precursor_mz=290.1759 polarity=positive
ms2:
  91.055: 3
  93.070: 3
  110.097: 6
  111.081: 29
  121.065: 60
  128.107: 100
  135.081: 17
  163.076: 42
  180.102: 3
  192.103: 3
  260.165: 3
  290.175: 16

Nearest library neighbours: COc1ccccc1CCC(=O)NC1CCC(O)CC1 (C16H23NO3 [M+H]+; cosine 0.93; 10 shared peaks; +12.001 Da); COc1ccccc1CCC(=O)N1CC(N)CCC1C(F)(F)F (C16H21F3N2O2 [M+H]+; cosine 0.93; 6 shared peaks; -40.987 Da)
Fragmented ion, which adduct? [M+H]+
Which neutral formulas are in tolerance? C10H23N7OS (+0.5 ppm), C17H23NO3 (+2.9 ppm), C15H20FN5 (-5.7 ppm), C12H21F2N5O (-9.7 ppm); 12 CHNOPSFCl formulas within 10 ppm
Write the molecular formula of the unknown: C17H23NO3
Peak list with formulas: 163.076 C10H11O2+; 135.081 C9H11O+; 128.107 C7H14NO+; 121.065 C8H9O+; 111.081 C7H11O+
In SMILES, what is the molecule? COc1ccccc1CCC(=O)NC1CC12CCOCC2
Instrument: Bruker timsTOF Pro 2
Collision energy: 20 eV
CCS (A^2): 163.1
